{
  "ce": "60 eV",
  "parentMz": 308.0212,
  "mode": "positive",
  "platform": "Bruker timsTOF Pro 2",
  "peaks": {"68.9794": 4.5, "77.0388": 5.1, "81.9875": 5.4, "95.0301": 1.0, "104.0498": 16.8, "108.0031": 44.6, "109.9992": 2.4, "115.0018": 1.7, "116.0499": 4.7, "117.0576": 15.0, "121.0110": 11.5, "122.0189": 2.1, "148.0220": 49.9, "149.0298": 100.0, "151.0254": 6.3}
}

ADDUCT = [M+H]+
NEUTRAL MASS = 307.0137
PRECURSOR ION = C14H11FNO2S2+
FRAGMENTS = 149.0298 C8H7NS+, 148.0220 C8H6NS+, 108.0031 C6H4S+
DIAGNOSTIC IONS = 77.0388 = phenyl
FORMULA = C14H10FNO2S2
RDBE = 10
GROUPS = sulfone; benzene ring; thiazole; aryl fluoride
SMILES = O=S(=O)(Cc1nc2ccccc2s1)c1ccc(F)cc1
